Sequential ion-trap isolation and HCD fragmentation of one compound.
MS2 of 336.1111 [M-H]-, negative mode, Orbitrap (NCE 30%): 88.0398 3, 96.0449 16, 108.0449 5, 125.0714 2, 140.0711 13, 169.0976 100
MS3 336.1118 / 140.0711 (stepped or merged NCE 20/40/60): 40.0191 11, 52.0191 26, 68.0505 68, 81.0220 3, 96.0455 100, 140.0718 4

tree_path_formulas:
C16H19ClN3O3-, minus C9H9ClN2O gives C7H10NO2-
FORMULA	C16H20ClN3O3
SMILES	CC1OC2(CCN(C(=O)NCc3ccccc3Cl)CC2)NC1=O
NAME	N-[(2-chlorophenyl)methyl]-2-methyl-3-oxo-1-oxa-4,8-diazaspiro[4.5]decane-8-carboxamide
